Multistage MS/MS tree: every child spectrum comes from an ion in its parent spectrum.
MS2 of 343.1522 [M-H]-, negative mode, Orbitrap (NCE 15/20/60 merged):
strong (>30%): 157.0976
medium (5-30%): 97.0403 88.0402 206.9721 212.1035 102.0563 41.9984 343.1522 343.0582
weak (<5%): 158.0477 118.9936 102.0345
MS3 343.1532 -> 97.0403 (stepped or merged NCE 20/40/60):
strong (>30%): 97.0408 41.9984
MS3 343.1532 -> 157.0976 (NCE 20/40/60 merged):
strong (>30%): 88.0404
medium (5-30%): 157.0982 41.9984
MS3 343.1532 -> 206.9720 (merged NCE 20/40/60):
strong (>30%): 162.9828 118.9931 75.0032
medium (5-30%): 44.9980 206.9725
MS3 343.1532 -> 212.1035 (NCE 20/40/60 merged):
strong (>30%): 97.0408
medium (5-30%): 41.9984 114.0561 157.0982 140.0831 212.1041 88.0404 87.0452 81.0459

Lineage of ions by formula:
C16H19N6O3- -(C9H6N4O)-> C7H13N2O2-
Question: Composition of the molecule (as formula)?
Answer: C16H20N6O3
Question: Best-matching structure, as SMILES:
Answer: COCC(=O)N1CCN(C(=O)Cn2nnnc2-c2ccccc2)CC1
